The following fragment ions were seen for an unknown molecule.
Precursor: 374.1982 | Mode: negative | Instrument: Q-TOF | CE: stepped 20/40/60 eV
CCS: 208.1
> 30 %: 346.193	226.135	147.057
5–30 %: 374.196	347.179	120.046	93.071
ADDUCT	[M-H]-
FORMULA	C22H25N5O
SMILES	C#CCCC1(CCC(=O)Nc2cccc(-c3cn4c(n3)C(C)CCC4)c2)N=N1
